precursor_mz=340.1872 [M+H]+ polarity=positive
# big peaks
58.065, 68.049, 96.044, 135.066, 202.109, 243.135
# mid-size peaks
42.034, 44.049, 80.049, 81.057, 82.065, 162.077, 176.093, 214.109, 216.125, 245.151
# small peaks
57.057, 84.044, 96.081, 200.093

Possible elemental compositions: C12H21F4N7 (+1.4 ppm), C14H27F2N3O2S (+2.1 ppm), C17H21N7O (-2.5 ppm); 17 CHNOPSFCl formulas within 5 ppm
Chemical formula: C17H21N7O
Which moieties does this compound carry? tertiary amine; pyrrolidine
SMILES: Cc1cc(CN2CC3CN(c4ccc5nnc(C)n5n4)CC3C2)on1
MS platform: Orbitrap ID-X
CE: NCE 60
